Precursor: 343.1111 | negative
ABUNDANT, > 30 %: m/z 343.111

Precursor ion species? [M-H]-
Possible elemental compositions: C12H21N6O2PS (-0.2 ppm), C16H22FO5P (-1.5 ppm), C18H20N2O3S (-3.2 ppm), C16H19F3N2OS (+3.9 ppm), C14H22ClN4O2P (+4.3 ppm); 39 CHNOPSFCl formulas within 5 ppm
Proposed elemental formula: C18H20N2O3S
What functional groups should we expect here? amide; sulfonamide; benzene ring; pyrrolidine
What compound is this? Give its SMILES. Cc1cccc(C(=O)Nc2ccc(S(=O)(=O)N3CCCC3)cc2)c1
Which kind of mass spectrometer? Orbitrap ID-X
Energy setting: NCE 20
